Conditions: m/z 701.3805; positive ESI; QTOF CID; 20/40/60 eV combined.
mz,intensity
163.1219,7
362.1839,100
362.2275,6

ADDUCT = [2M+Na]+
FORMULA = C20H25N3O2
GROUPS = tertiary amine; urea; benzene ring; piperidine; furan
SMILES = O=C(NC1CCN(C2CC2)CC1)NC(c1ccccc1)c1ccco1
